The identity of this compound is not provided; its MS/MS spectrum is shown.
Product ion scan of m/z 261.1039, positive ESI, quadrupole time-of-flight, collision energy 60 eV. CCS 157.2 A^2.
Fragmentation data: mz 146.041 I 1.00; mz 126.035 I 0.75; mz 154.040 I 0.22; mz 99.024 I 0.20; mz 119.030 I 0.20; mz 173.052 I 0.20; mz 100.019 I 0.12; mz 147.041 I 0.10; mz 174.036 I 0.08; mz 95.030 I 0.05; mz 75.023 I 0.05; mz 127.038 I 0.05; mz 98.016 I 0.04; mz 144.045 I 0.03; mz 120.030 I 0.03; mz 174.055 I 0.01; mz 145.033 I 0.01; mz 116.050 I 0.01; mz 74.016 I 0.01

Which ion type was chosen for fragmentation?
[M+H]+
Calculate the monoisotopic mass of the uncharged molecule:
260.0961
Elemental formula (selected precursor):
C14H14FN2O2+
Main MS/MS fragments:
174.036 C10H5FNO+, 173.052 C10H6FN2+, 146.041 C9H5FN+
Can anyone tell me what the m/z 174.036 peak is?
C10H5FNO+
Which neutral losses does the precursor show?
C4H8O2 (C4H8O2) to 173.052
Which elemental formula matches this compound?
C14H13FN2O2
Equivalents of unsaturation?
9
Groups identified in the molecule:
amide, benzene ring, pyridine, aryl fluoride
Compound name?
6-fluoro-N-(oxolan-3-yl)quinoline-8-carboxamide
Putative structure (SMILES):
O=C(NC1CCOC1)c1cc(F)cc2cccnc12
